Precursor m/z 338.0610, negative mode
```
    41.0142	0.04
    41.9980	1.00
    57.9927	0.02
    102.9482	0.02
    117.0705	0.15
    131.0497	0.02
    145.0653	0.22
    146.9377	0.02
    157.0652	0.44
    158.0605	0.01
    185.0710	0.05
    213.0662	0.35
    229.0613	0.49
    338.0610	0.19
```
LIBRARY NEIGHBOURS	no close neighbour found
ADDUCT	[M-H]-
FORMULA	C17H13N3O3S
FRAGMENTS	157.0652 C11H9O-, 145.0653 C10H9O-, 41.9980 CNO-
RDBE	13
GROUPS	amide, benzene ring, furan, thiophene
NAME	3,6-dimethyl-N-[4-(2-thienyl)-1,2,5-oxadiazol-3-yl]-1-benzofuran-2-carboxamide
SMILES	Cc1ccc2c(C)c(C(=O)Nc3nonc3-c3cccs3)oc2c1
INSTRUMENT	Orbitrap ID-X, MSn scans merged into one pseudo-MS2
COLLISION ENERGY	NCE 20/30/40/60 merged
